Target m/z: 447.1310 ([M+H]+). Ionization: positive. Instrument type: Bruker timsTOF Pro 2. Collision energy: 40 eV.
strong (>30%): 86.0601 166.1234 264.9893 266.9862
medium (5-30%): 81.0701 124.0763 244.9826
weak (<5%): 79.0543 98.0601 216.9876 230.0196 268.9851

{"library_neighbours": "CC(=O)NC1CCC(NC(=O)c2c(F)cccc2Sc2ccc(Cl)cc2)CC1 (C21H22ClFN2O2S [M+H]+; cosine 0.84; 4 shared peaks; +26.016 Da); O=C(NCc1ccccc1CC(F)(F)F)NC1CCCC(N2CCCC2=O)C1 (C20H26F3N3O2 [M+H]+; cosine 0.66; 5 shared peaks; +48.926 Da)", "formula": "C23H24ClFN2O2S", "fragments": "264.9893 C13H7ClFOS+, 86.0601 C4H8NO+, 81.0701 C6H9+", "groups": "amide, lactam, benzene ring, aryl fluoride, aryl chloride", "smiles": "O=C(NC1CCC(N2CCCC2=O)CC1)c1c(F)cccc1Sc1ccc(Cl)cc1", "name": "2-[(4-chlorophenyl)sulfanyl]-6-fluoro-N-[4-(2-oxopyrrolidin-1-yl)cyclohexyl]benzamide"}
